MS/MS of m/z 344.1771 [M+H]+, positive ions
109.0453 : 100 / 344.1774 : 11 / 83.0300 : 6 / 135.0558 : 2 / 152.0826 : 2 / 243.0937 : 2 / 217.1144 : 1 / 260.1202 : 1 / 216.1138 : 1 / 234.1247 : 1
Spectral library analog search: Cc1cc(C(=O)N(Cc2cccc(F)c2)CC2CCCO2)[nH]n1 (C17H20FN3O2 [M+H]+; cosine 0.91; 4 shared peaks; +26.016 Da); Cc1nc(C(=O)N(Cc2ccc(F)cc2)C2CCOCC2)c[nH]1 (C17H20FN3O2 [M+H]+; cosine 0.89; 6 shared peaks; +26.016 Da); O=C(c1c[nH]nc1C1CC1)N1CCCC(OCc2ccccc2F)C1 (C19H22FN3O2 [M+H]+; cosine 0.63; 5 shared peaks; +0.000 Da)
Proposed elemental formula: C19H22FN3O2
Key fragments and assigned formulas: 109.0453 C7H6F+
List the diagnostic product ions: 109.0453 = fluorobenzyl
Substructure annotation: amide, benzene ring, pyrazole, aryl fluoride
Please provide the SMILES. c1(C2CC2)cc(C(=O)N(Cc2ccc(F)cc2)C2CCOCC2)n[nH]1
Instrument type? Bruker timsTOF Pro 2
Which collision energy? 20/40/60 eV combined
Collision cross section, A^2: 183.6
